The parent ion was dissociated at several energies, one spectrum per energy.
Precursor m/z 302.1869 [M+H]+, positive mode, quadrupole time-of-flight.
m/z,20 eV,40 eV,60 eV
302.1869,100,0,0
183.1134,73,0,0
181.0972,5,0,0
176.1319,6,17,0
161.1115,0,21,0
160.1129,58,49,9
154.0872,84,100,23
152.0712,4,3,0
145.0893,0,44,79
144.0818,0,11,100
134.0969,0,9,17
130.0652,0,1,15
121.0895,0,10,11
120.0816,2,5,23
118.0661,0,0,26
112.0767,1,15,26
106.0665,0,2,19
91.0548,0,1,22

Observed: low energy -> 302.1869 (C17H24N3O2+) base peak; high energy -> 144.0818 (C10H10N+) base peak.
Predicted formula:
C17H23N3O2
Annotated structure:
CC1CN(C)c2ccccc2CN1C(=O)C1CCC(=O)NC1
